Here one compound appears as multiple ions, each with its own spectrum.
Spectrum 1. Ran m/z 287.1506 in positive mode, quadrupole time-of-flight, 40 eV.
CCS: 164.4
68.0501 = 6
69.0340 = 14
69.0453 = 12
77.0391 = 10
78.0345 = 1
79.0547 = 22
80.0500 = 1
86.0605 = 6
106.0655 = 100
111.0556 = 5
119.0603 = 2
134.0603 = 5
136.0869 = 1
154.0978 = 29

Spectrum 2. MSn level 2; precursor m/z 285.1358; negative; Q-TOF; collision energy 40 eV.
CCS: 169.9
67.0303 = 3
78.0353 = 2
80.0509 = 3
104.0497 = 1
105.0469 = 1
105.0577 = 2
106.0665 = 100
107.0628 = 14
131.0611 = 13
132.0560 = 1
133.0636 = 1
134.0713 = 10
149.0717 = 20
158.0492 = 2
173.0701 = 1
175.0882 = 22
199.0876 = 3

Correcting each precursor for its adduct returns 286.1433 from 287.1506 as [M+H]+, 286.1431 from 285.1358 as [M-H]-.
Question: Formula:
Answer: C15H18N4O2
Question: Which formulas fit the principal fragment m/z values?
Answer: from the [M+H]+ precursor, 154.0978 C7H12N3O+, 106.0655 C7H8N+, 77.0391 C6H5+, 69.0453 C3H5N2+, 69.0340 C4H5O+
Question: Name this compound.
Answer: 3-cyclopropyl-N-[(1S,2R,3R)-3-hydroxy-2-(1H-pyrazol-1-yl)cyclobutyl]-1H-pyrrole-2-carboxamide
Question: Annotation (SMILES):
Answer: O=C(NC1CC(O)C1n1cccn1)c1[nH]ccc1C1CC1
